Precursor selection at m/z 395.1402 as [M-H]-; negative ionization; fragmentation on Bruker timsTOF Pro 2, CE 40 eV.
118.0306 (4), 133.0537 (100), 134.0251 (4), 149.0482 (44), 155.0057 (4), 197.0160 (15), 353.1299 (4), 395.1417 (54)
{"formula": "C17H24N4O5S", "fragments": "353.1299 C15H21N4O4S-, 118.0306 C7H4NO-", "smiles": "CC(=O)Nc1ccc(S(=O)(=O)N2CCN(C(=O)N3CCOCC3)CC2)cc1"}
